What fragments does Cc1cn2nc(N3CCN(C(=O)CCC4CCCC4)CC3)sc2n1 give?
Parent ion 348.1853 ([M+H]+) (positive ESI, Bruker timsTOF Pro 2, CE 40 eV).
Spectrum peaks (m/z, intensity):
69.0450:2 70.0655:3 71.0605:4 79.0545:10 81.0700:2 86.0061:27 107.0856:7 110.0715:10 112.0872:63 113.0171:100 115.0327:5 129.0481:3 181.0550:6 194.1545:69 224.0969:24 348.1863:72
